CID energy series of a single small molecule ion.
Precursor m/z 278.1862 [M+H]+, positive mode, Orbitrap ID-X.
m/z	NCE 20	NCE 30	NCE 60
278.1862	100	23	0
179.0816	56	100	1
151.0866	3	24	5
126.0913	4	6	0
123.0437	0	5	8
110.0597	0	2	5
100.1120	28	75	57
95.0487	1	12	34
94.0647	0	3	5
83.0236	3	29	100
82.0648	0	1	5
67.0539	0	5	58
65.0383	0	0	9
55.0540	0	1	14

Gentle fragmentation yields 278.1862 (C15H24N3O2+) as the main ion, while stronger fragmentation makes 83.0236 (C3H3N2O+) the main ion.
Fragment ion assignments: 179.0816 C9H11N2O2+, 151.0866 C8H11N2O+, 100.1120 C6H14N+, 95.0487 C6H7O+, 83.0236 C3H3N2O+, 67.0539 C5H7+, 55.0540 C4H7+. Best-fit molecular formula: C15H23N3O2. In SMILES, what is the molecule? Cc1noc(C2C(C(=O)N3CCCCCC3)C2(C)C)n1.
